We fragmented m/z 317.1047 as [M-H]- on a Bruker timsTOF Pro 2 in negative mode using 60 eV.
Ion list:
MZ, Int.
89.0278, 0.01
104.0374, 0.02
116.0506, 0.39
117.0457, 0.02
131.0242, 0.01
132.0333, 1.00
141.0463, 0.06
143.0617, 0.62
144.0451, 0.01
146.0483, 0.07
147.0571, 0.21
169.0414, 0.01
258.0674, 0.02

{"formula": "C18H14N4O2", "smiles": "Cn1c(=O)[nH]c2ccc(C(=O)Nc3cnc4ccccc4c3)cc21"}
